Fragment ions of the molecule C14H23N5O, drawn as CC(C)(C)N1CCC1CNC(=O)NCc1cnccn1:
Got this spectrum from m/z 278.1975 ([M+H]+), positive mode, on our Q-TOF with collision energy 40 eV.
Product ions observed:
+++ above 30% of base peak	70.0657 [C4H8N+]; 86.0968 [C5H12N+]; 93.0450 [C5H5N2+]; 110.0717 [C5H8N3+]; 113.0712 [C5H9N2O+]
++ 5-30%	96.0449 [C5H6NO+]; 136.0507 [C6H6N3O+]; 169.1337 [C9H17N2O+]
+ below 5%	66.0348 [C4H4N+]; 87.0922 [C4H11N2+]; 126.1273 [C8H16N+]; 149.0239
Collision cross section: 166.9
